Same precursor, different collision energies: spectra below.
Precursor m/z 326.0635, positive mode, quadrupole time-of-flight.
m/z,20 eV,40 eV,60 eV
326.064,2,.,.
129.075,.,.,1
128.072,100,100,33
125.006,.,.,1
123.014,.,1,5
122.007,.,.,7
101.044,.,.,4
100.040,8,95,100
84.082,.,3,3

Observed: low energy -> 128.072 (C6H10NO2+) base peak; high energy -> 100.040 (C4H6NO2+) base peak.
adduct: [M+H]+
fragments: 128.072 C6H10NO2+, 100.040 C4H6NO2+
formula: C13H15N3O3S2
smiles: Cc1ccsc1-c1nnc(SCCCN2CCOC2=O)o1
name: 3-(3-{[5-(3-methylthiophen-2-yl)-1,3,4-oxadiazol-2-yl]sulfanyl}propyl)-1,3-oxazolidin-2-one
